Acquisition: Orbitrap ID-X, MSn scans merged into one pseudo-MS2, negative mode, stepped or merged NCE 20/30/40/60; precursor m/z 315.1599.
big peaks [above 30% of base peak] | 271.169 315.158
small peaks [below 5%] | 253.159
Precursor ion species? [M-H]-. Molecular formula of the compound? C19H24O4. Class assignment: Organic acids and derivatives > Carboxylic acids and derivatives > Dicarboxylic acids and derivatives. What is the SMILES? C=CC1(C)C=C2C(=O)OC(=O)C3=C(CCCC3(C)C)C2(O)CC1.
